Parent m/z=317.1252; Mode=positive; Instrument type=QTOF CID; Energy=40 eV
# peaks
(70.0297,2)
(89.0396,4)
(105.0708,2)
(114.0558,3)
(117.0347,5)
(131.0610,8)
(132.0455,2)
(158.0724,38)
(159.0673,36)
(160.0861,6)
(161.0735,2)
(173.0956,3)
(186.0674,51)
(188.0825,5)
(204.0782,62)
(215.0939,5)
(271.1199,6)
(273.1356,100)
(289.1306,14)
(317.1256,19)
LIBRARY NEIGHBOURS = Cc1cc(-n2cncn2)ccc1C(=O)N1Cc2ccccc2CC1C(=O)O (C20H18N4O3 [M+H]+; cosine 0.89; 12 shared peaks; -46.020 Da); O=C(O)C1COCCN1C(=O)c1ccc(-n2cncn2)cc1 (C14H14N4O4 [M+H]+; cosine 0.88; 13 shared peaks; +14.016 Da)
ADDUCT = [M+H]+
CANDIDATE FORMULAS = C8H13F5N8 (-1.3 ppm), C15H16N4O4 (+2.4 ppm), C10H22F2N4OS2 (-7.5 ppm), C12H26ClO5P (-8.6 ppm), C13H26Cl2O4 (-9.1 ppm); 51 CHNOPSFCl formulas within 10 ppm
FORMULA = C15H16N4O4
PRECURSOR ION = C15H17N4O4+
SMILES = Cc1cc(-n2cncn2)ccc1C(=O)N1CCOCC1C(=O)O
